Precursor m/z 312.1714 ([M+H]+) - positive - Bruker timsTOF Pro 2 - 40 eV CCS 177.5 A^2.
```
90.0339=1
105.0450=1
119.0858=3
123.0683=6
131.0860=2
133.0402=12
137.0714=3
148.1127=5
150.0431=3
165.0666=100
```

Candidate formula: C18H21N3O2
Structure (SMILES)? N1(C(=O)NCc2ccnc(OC)c2)CCc2cc(C)ccc2C1
